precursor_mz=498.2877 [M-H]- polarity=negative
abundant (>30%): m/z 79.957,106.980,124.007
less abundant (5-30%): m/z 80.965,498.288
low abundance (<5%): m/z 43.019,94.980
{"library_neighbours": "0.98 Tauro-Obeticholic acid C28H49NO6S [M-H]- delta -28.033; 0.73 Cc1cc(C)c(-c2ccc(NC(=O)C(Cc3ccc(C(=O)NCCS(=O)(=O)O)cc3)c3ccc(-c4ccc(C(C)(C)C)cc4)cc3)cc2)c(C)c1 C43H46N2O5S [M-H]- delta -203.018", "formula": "C26H45NO6S", "fragments": "124.007 C2H6NO3S-, 106.980 C2H3O3S-, 79.957 O3S-", "class": "Steroids and steroid derivatives / Bile acids, alcohols and derivatives", "np_class": "Terpenoids; Steroids", "smiles": "C12CCC(C(C)CCC(=O)NCCS(=O)(=O)O)C1(C)CCC1C2C(O)CC2CC(O)CCC21C", "main_family": "Hominidae", "instrument": "Orbitrap ID-X, MSn scans merged into one pseudo-MS2", "collision_energy": "NCE 20/40/60/75 merged"}
